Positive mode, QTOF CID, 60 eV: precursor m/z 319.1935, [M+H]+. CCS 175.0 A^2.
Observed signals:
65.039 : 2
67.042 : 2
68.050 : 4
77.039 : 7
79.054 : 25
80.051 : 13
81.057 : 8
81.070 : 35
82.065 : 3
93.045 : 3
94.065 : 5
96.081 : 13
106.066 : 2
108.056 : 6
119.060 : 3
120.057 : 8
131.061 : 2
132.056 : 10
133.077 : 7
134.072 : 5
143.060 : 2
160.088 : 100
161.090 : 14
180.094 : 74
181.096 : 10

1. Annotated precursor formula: C17H24FN4O+
2. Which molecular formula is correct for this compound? C17H23FN4O
3. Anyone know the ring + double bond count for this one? 8
4. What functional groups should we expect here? amide; aniline nitrogen; pyrrolidine
5. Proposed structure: CN(CC1CC(F)CN1c1cccnn1)C(=O)C1CC=CCC1
6. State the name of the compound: N-{[(2S,4S)-4-fluoro-1-(pyridazin-3-yl)pyrrolidin-2-yl]methyl}-N-methylcyclohex-3-ene-1-carboxamide
